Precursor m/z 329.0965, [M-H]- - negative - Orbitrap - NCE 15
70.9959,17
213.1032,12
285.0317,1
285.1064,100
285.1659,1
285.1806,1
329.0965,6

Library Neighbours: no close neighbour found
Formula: C17H18N2O3S
Rdbe: 10
Groups: carboxylic acid, amide, benzene ring, thiazole
Smiles: c12ccccc1C(C(=O)NCc1nc(C)c(C(=O)O)s1)CCC2
